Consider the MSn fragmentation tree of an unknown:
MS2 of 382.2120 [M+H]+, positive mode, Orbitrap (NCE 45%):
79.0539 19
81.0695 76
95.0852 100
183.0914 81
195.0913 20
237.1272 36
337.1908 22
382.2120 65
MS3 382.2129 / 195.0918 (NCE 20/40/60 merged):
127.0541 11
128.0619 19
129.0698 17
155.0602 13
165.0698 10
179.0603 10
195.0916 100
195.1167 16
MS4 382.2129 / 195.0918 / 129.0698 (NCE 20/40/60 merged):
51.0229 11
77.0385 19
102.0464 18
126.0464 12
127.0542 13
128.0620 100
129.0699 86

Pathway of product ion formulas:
C22H28N3O3+, minus C9H17NO3 gives C13H11N2+, minus C3H2N2 gives C10H9+
Q: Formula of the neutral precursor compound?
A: C22H27N3O3
Q: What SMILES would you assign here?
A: COC(=O)CC1CCC(c2ccc(-c3nc(C(N)=O)c(C)nc3C)cc2)CC1
